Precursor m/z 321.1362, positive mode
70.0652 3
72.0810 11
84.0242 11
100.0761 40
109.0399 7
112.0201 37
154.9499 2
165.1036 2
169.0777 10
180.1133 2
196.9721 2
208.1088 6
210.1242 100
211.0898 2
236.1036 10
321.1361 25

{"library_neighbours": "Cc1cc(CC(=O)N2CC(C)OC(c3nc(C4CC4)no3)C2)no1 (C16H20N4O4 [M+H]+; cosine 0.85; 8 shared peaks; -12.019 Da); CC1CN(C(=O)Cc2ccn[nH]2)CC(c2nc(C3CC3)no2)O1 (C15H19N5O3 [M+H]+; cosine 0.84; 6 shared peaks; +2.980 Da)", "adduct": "[M+H]+", "formula": "C15H17FN4O3", "precursor_ion": "C15H18FN4O3+", "fragments": "210.1242 C10H16N3O2+; 112.0201 C5H3FNO+; 100.0761 C5H10NO+", "diagnostic_ions": "100.0761 = methylene-morpholinium", "rdbe": "9", "smiles": "CC1CN(C(=O)c2cc(F)c[nH]2)CC(c2nc(C3CC3)no2)O1", "instrument": "Bruker timsTOF Pro 2", "collision_energy": "20/40/60 eV combined", "ccs": "172.0"}
